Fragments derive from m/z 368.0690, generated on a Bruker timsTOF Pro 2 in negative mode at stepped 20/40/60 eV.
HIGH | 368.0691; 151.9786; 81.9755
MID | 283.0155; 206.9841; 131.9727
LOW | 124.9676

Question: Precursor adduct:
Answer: [M-H]-
Question: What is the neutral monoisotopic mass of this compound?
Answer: 369.0759
Question: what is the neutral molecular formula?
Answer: C16H14F3N3O2S
Question: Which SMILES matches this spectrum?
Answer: O=C(NCc1nc(C(F)(F)F)cs1)c1ccccc1N1CCCC1=O
